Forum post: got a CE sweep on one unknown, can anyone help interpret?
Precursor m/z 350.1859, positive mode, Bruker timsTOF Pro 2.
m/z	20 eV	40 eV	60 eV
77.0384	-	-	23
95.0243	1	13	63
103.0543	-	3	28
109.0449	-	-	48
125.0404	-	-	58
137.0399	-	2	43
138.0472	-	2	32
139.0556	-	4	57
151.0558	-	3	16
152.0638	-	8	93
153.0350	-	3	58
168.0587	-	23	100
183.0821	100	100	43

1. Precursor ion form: [M+H]+
2. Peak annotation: 183.0821 C10H12FO2+, 153.0350 C8H6FO2+, 151.0558 C9H8FO+, 139.0556 C8H8FO+, 137.0399 C8H6FO+, 125.0404 C7H6FO+, 109.0449 C7H6F+, 103.0543 C8H7+
3. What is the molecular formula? C18H24FN3O3
4. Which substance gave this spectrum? 1-tert-butyl-N-[1-(2-fluoro-4,5-dimethoxyphenyl)ethyl]-1H-pyrazole-4-carboxamide
5. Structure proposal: COc1cc(F)c(C(C)NC(=O)c2cnn(C(C)(C)C)c2)cc1OC
